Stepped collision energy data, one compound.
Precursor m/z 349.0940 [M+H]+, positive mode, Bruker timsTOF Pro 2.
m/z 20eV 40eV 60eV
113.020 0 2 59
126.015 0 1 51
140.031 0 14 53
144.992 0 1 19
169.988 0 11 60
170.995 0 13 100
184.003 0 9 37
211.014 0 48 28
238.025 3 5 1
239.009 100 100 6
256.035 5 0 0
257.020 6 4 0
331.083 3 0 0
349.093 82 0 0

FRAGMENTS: 239.009 C10H5F2N2OS+, 211.014 C9H5F2N2S+, 126.015 C6H2F2N+, 113.020 C6H3F2+
FORMULA: C16H14F2N4OS
SMILES: N(C(=O)c1csc(Nc2cc(F)cc(F)c2)n1)C1CCCC1C#N
NAME: N-(2-cyanocyclopentyl)-2-[(3,5-difluorophenyl)amino]-1,3-thiazole-4-carboxamide
